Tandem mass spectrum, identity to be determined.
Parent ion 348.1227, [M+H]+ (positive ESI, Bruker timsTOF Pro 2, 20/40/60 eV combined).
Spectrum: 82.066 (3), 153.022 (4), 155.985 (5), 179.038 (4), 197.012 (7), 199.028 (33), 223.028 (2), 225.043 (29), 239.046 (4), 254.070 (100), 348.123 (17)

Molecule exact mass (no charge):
347.1149
Give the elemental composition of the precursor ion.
C16H19ClN5O2+
Which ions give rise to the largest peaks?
254.070 C11H13ClN3O2+; 225.043 C10H10ClN2O2+; 199.028 C8H8ClN2O2+; 197.012 C8H6ClN2O2+; 155.985 C6H3ClNO2+
How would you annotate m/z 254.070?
C11H13ClN3O2+
Loss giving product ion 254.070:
C5H6N2
State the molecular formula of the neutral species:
C16H18ClN5O2
What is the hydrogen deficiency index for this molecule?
10
Present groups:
carboxylic acid, tertiary amine, pyridine, piperazine, aryl chloride
Identified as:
5-chloro-6-{4-[2-(pyrazin-2-yl)ethyl]piperazin-1-yl}pyridine-3-carboxylic acid
Structure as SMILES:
O=C(O)c1cnc(N2CCN(CCc3cnccn3)CC2)c(Cl)c1
